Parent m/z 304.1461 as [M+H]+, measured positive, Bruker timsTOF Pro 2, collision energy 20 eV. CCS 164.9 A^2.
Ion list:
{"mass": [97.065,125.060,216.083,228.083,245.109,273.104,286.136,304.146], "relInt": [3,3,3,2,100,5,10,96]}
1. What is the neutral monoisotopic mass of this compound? 303.1383
2. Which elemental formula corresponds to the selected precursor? C16H19FN3O2+
3. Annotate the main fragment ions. 286.136 C16H17FN3O+; 273.104 C15H14FN2O2+; 245.109 C14H14FN2O+; 216.083 C13H11FNO+; 125.060 C7H9O2+
4. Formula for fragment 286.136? C16H17FN3O+
5. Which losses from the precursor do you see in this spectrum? H2O (water) to 286.136, CH5N (methylamine) to 273.104
6. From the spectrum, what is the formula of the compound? C16H18FN3O2
7. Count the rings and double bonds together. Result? 9
8. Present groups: amide, aniline nitrogen, nitrile, benzene ring, pyrrolidine, aryl fluoride
9. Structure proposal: CNC(=O)C12CCOCC1CN(c1cccc(F)c1C#N)C2
